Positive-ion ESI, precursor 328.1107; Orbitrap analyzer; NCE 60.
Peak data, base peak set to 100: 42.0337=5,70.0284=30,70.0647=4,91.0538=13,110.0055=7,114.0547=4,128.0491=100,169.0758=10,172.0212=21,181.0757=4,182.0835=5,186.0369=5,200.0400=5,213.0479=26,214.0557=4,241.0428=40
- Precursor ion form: [M+H]+
- what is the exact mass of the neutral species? 327.1041
- Assign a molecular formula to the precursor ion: C17H18N3O2S+
- For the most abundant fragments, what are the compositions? 241.0428 C13H9N2OS+; 214.0557 C12H10N2S+; 213.0479 C12H9N2S+; 200.0400 C11H8N2S+; 114.0547 C5H8NO2+; 70.0647 C4H8N+; 70.0284 C3H4NO+; 42.0337 C2H4N+
- Identify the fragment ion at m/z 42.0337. C2H4N+
- Which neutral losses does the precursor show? C4H9NO (morpholine) to 241.0428
- So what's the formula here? C17H17N3O2S
- Anyone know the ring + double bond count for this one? 11
- Which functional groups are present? amide, benzene ring, morpholine, thiophene, pyrazole
- Annotation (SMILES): Cc1nn(-c2ccccc2)c2sc(C(=O)N3CCOCC3)cc12
